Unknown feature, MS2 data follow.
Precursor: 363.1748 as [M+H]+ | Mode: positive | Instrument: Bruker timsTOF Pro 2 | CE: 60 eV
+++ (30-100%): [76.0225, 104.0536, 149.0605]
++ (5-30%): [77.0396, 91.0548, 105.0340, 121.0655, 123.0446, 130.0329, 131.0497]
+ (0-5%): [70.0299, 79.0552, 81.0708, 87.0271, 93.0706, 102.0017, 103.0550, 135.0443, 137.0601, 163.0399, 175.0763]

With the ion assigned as [M+H]+, the free molecule has mass 363.1748 - 1.0073 = 362.1675.
Of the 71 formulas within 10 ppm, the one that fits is C19H26N2O3S (+3.1 ppm, RDBE 8).
Explaining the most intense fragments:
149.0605 C9H9O2+, loss of C10H18N2OS
131.0497 C9H7O+, loss of C10H20N2O2S
130.0329 C5H8NOS+, loss of C14H19NO2
123.0446 C7H7O2+, loss of C12H20N2OS
121.0655 C8H9O+, loss of C11H18N2O2S
105.0340 C7H5O+, loss of C12H22N2O2S
104.0536 C4H10NS+, loss of C15H17NO3
77.0396 C6H5+, loss of C13H22N2O3S; phenyl
76.0225 C2H6NS+, loss of C17H21NO3
Give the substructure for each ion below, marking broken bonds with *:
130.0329 *C(=O)N1CCSCC1
104.0536 *N1CCSCC1
Verdict: N-{[1-(2,3-dihydro-1,4-benzodioxin-6-yl)cyclopentyl]methyl}thiomorpholine-4-carboxamide, formula C19H26N2O3S, SMILES O=C(NCC1(c2ccc3c(c2)OCCO3)CCCC1)N1CCSCC1.
